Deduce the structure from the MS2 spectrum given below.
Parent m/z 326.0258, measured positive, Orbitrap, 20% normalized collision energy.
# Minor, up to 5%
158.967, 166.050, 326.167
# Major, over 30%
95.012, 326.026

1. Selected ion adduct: [M+H]+
2. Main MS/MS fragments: 95.012 C5H3O2+
3. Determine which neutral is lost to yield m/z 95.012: C9H10ClNO2S
4. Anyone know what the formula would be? C14H12ClNO4S
5. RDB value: 9
6. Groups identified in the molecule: amide; sulfone; benzene ring; furan; aryl chloride
7. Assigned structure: O=C(c1ccoc1)N1CC(S(=O)(=O)c2ccc(Cl)cc2)C1
